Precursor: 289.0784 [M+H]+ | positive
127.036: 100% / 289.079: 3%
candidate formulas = C15H10F2N2O2 (+0.3 ppm), C10H8N8O3 (-2.8 ppm), C11H6F2N8 (+9.6 ppm), C17H17ClS (-9.8 ppm); 52 CHNOPSFCl formulas within 10 ppm
formula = C15H10F2N2O2
smiles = Fc1ccc(COc2ccccc2-c2nnco2)cc1F
instrument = Bruker timsTOF Pro 2
collision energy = 20 eV
ccs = 157.0
